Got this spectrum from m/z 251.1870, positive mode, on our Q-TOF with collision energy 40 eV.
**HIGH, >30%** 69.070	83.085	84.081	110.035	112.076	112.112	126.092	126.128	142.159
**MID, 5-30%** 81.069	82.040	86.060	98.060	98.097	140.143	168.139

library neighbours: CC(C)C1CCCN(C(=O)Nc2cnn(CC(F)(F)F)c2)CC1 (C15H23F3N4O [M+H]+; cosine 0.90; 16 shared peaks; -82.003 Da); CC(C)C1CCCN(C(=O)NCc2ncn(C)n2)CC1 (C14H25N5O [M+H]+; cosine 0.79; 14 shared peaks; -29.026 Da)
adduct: [M+H]+
neutral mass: 250.1794
formula: C13H22N4O
precursor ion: C13H23N4O+
rdbe: 5
smiles: CC(C)C1CCCN(C(=O)Nc2cn[nH]c2)CC1
